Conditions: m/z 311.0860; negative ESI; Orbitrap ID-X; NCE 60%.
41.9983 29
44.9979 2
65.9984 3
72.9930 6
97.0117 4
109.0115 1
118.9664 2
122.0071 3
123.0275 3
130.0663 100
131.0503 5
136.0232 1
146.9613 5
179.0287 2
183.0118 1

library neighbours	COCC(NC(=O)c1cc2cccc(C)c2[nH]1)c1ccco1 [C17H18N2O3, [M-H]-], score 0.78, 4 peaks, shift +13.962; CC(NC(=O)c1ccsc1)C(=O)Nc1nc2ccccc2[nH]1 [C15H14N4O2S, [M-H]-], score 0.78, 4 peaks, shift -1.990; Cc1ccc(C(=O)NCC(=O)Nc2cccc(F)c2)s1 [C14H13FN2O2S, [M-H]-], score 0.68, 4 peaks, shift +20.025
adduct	[M-H]-
formula	C17H16N2O2S
fragments	131.0503 C9H7O-; 130.0663 C9H8N-; 41.9983 CNO-
name	2-(4-METHYLPHENYL)-N-[3-(5-METHYLTHIOPHEN-2-YL)-1,2-OXAZOL-5-YL]ACETAMIDE
smiles	c1(-c2cc(NC(=O)Cc3ccc(C)cc3)on2)ccc(C)s1
